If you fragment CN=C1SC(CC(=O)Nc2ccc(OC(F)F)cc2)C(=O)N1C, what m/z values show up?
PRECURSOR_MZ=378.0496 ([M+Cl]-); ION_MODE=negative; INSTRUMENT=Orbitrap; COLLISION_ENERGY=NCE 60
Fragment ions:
+++ [>30%] at m/z 84.045 [C4H6NO-]	103.033 [C3H7N2S-]	158.041.
++ [5-30%] at m/z 107.037.
